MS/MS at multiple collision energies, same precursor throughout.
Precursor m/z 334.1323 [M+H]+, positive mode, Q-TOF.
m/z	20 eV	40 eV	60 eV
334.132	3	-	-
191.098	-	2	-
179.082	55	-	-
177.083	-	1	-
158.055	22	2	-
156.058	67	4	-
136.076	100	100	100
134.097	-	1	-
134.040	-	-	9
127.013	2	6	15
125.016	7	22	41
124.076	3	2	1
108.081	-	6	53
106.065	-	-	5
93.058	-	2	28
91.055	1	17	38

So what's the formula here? C17H20ClN3O2. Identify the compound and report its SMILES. Cc1cc(C)c(CNC(=O)N(C)Cc2ccccc2Cl)c(=O)[nH]1.
